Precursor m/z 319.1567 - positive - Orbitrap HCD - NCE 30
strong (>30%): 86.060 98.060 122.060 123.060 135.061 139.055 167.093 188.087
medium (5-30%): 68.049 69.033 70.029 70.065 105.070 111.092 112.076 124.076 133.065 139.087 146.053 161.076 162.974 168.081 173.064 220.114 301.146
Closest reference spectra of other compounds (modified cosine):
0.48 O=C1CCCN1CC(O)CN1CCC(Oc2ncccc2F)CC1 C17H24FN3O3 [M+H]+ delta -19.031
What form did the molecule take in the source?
[M+H]+
Which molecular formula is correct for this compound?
C16H19FN4O2
Structure, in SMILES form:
Cc1cc(F)ccc1C(O)Cn1cc(CN2CCCC2=O)nn1
